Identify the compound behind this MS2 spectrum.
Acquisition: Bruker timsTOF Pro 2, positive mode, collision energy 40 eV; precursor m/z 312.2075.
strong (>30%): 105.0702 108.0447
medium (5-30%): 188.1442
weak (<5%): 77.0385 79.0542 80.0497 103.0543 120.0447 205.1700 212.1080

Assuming [M+H]+, what neutral mass results? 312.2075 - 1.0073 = 311.2002 Da.
How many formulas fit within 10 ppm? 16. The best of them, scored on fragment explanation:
C19H25N3O +1.5 ppm, 100%
C16H26FN3O2 -2.2 ppm, 99%
C16H29N3OS -9.4 ppm, 99%
The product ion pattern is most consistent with C19H25N3O (mass error +1.5 ppm, RDBE 9).
Fragments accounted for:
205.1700 C13H21N2+, loss of C6H5NO
188.1442 C13H18N+, loss of C6H8N2O
108.0447 C6H6NO+, loss of C13H20N2
105.0702 C8H9+, loss of C11H17N3O
Cleavage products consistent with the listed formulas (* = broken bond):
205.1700 *NC1CCN(Cc2ccccc2C)CC1
188.1442 *C1CCN(Cc2ccccc2C)CC1
108.0447 *C(=O)c1cc[nH]c1C
105.0702 *Cc1ccccc1C
Structure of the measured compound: 2-methyl-N-{1-[(2-methylphenyl)methyl]piperidin-4-yl}-1H-pyrrole-3-carboxamide, C19H25N3O, Cc1ccccc1CN1CCC(NC(=O)c2cc[nH]c2C)CC1.
